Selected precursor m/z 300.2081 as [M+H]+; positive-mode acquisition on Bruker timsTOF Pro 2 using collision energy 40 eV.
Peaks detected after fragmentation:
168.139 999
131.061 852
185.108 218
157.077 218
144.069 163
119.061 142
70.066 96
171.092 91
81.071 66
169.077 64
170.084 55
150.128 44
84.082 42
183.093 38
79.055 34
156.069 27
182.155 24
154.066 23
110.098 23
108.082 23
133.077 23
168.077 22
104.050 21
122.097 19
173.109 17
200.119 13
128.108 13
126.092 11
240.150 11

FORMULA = C18H25N3O
SMILES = C=CCCC(O)CN1CCCC(c2c[nH]c3ncccc23)C1
NAME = 1-(3-{1H-pyrrolo[2,3-b]pyridin-3-yl}piperidin-1-yl)hex-5-en-2-ol
